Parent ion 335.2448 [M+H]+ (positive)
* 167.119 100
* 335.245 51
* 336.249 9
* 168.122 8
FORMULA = C18H30N4O2
GROUPS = amide, tertiary amine, urea, piperazine, pyrrolidine
SMILES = CC1CC1C(=O)N1CCN(C(=O)NCC2CCN(C3CC3)C2)CC1
INSTRUMENT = Bruker timsTOF Pro 2
COLLISION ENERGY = 20 eV
CCS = 177.2
